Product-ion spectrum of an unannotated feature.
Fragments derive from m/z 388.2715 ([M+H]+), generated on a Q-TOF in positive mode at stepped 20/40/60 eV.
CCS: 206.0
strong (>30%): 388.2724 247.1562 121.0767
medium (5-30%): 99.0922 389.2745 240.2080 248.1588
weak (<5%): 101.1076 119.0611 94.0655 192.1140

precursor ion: C21H34N5O2+
fragments: 247.1562 C13H19N4O+, 121.0767 C7H9N2+, 99.0922 C5H11N2+
formula: C21H33N5O2
smiles: CN(C(=O)CN1CCN(C(=O)C2CCc3cn[nH]c3C2)CC1)C1CCCCC1
name: N-cyclohexyl-N-methyl-2-[4-(4,5,6,7-tetrahydro-1H-indazole-6-carbonyl)piperazin-1-yl]acetamide
